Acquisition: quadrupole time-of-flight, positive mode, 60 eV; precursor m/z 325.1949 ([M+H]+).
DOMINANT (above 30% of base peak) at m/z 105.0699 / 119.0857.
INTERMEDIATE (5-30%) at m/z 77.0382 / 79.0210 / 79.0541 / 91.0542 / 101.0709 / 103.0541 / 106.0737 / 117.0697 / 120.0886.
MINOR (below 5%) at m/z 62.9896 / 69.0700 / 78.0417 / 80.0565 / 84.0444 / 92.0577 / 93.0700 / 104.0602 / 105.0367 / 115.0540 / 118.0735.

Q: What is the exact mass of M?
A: 324.1871
Q: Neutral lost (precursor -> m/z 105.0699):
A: C9H20N2O2S
Q: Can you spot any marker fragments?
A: 91.0542 = benzyl/tropylium; 77.0382 = phenyl
Q: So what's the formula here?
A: C17H28N2O2S
Q: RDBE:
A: 5
Q: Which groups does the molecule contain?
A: urea; benzene ring
Q: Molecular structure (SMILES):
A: Cc1cccc(C(NC(=O)NC(C)CS(C)=O)C(C)(C)C)c1
Q: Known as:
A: 1-[2,2-dimethyl-1-(3-methylphenyl)propyl]-3-(1-methanesulfinylpropan-2-yl)urea
